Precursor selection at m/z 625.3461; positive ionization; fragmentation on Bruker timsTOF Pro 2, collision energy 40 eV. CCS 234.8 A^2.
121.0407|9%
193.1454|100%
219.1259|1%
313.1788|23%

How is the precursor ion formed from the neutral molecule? [2M+H]+
Neutral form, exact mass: 312.1699
What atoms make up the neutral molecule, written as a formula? C16H20N6O
Which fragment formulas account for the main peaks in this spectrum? 313.1788 C16H21N6O+, 193.1454 C10H17N4+, 121.0407 C6H5N2O+
Proposed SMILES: O=C(Nc1cccnc1)N1CCC(c2nnc3n2CCC3)CC1
